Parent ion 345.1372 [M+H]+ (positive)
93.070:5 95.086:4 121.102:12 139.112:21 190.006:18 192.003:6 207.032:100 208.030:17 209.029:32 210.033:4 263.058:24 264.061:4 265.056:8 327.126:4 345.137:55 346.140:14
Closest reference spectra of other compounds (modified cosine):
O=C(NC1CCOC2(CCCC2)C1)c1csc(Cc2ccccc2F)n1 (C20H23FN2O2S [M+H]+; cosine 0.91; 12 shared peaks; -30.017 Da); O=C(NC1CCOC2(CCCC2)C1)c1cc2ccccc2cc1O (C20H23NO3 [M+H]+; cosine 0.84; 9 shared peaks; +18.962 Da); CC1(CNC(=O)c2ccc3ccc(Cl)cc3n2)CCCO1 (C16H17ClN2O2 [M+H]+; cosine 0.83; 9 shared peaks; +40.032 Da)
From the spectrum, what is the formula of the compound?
C19H21ClN2O2
Identify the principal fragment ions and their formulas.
263.058 C13H12ClN2O2+, 207.032 C10H8ClN2O+, 139.112 C9H15O+
Any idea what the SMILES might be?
O=C(NC1CCOC2(CCCC2)C1)c1ccc(Cl)c2cccnc12
MS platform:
Bruker timsTOF Pro 2
Collision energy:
20 eV
Collision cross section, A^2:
185.6
